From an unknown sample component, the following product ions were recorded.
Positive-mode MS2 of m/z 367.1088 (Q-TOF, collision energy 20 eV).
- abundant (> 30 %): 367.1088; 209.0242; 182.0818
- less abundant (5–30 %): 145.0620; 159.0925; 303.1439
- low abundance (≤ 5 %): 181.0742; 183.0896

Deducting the [M+Na]+ adduct from the precursor gives 367.1088 - 22.9892 = 344.1196 Da.
Filtering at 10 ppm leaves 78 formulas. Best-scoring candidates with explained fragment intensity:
C9H22FN6O3PS 0.0 ppm, 100%
C18H20N2O3S +0.3 ppm, 100%
C14H24F3O2PS +2.6 ppm, 100%
C12H21N6O2PS +3.3 ppm, 100%
Tied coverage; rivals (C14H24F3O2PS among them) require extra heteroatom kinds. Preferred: C18H20N2O3S, +0.3 ppm, RDBE 10.
Interpreting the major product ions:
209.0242 C8H10NaO3S+, loss of C10H10N2
181.0742 C10H10N2Na+, loss of C8H10O3S
145.0620 C8H10NaO+, loss of C10H10N2O2S
Structural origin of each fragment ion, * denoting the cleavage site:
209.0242 *S(=O)(=O)Cc1cccc(OC)c1
181.0742 *N(CC)c1ccc2[nH]ccc2c1
145.0620 *Cc1cccc(OC)c1
The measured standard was N-ethyl-N-(1H-indol-5-yl)-1-(3-methoxyphenyl)methanesulfonamide (C18H20N2O3S), SMILES c1ccc(CS(=O)(=O)N(CC)c2ccc3[nH]ccc3c2)cc1OC.
